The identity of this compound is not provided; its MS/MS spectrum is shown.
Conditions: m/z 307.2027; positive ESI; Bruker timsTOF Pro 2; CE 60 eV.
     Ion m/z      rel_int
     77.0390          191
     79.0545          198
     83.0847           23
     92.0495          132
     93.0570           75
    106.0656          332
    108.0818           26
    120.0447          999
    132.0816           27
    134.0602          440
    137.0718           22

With [M+H]+ as the ion type, we get M = 307.2027 - 1.0073 = 306.1954.
15 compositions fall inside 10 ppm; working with C17H26N2O3 (+3.5 ppm; RDBE 6).
What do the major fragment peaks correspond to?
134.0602 C8H8NO+, loss of C9H19NO2
120.0447 C7H6NO+, loss of C10H21NO2
106.0656 C7H8N+, loss of C10H19NO3
93.0570 C6H7N+, loss of C11H20NO3
92.0495 C6H6N+, loss of C11H21NO3
79.0545 C6H7+, loss of C11H20N2O3
77.0390 C6H5+, loss of C11H22N2O3; phenyl
The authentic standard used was 4-[cyclohexyl(methyl)amino]-N-(1,3-dihydroxypropan-2-yl)benzamide, C17H26N2O3, SMILES CN(c1ccc(C(=O)NC(CO)CO)cc1)C1CCCCC1.
